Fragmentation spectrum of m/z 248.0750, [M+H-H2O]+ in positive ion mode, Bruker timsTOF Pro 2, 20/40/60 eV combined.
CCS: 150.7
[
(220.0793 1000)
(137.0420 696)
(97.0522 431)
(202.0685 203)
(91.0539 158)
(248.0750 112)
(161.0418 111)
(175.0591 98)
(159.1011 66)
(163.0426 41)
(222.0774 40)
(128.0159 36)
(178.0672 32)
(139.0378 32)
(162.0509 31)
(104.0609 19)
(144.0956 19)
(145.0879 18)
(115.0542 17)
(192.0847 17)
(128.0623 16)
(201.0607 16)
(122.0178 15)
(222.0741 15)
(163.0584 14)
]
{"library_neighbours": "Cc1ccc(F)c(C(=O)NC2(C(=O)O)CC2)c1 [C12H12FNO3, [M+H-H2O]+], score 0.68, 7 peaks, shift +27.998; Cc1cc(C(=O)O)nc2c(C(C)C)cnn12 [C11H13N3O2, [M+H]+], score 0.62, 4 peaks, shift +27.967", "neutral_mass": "265.0773", "formula": "C13H15NO3S", "fragments": "220.0793 C12H14NOS+; 202.0685 C12H12NS+; 178.0672 C10H12NS+; 137.0420 C8H9S+; 128.0159 C5H6NOS+; 97.0522 C5H7NO+; 91.0539 C7H7+", "neutral_losses": "CO (carbon monoxide) to 220.0793, CH2O2 (formic acid (or H2O + CO)) to 202.0685", "name": "1-{2-[(2-methylphenyl)sulfanyl]acetamido}cyclopropane-1-carboxylic acid", "smiles": "Cc1ccccc1SCC(=O)NC1(C(=O)O)CC1"}
